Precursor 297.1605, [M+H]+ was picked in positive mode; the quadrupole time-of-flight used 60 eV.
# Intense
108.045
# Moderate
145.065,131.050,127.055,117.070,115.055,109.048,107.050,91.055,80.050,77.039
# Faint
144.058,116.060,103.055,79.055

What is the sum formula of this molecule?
C18H20N2O2
Putative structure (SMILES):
Cc1[nH]ccc1C(=O)N1CCC2(CCc3ccccc3O2)C1
Name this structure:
1'-(2-methyl-1H-pyrrole-3-carbonyl)-3,4-dihydrospiro[1-benzopyran-2,3'-pyrrolidine]
